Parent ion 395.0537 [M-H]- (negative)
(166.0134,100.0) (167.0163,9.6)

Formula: C17H17FN2O4S2
Smiles: COc1ccc(S(=O)(=O)NCCc2nc3cc(F)ccc3s2)cc1OC
Instrument: Bruker timsTOF Pro 2
Collision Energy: 40 eV
Ccs: 191.1
